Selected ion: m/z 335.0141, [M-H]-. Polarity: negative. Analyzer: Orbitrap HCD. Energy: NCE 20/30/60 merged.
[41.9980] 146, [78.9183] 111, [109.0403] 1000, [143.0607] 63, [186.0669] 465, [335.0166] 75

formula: C13H13BrN4O2
precursor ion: C13H12BrN4O2-
groups: amide, pyridine, aryl bromide
smiles: Cc1ccc(=O)n(CCNC(=O)c2cncc(Br)c2)n1
